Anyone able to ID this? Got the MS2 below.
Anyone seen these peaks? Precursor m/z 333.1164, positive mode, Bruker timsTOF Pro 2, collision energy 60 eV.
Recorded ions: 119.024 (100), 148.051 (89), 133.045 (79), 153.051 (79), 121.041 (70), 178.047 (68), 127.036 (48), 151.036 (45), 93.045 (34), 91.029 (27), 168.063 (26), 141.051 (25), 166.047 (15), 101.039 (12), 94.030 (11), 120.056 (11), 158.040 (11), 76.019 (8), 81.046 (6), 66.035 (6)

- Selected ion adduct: [M+H]+
- Can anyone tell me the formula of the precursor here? C16H15F2N4O2+
- Candidate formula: C16H14F2N4O2
- Degrees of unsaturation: 11
- What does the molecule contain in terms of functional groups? amide; urea; benzene ring; pyridine; aryl fluoride
- Assigned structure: NC(=O)c1ccc(NC(=O)N2CCc3c(F)cc(F)cc3C2)cn1
